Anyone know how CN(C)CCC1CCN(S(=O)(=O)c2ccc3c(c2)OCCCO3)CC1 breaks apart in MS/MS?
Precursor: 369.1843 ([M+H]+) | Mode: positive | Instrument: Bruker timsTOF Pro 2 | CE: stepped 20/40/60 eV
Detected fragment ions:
- LARGE [30-100%]: 324.128	369.187
- MEDIUM [5-30%]: 82.066	107.013	111.105	149.061	213.023
- SMALL [0-5%]: 165.055	177.066
Collision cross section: 187.3
